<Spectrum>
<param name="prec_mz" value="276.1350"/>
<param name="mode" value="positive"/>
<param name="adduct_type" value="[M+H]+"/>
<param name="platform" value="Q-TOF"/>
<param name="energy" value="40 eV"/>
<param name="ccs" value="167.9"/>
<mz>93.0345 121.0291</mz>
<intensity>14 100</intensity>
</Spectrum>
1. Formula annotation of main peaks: 121.0291 C7H5O2+; 93.0345 C6H5O+
2. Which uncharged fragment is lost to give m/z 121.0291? C7H13N3O
3. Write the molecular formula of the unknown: C14H17N3O3
4. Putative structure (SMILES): CC(C)COc1ccc(C(=O)Nc2nonc2C)cc1
5. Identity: N-(4-methyl-1,2,5-oxadiazol-3-yl)-4-(2-methylpropoxy)benzamide
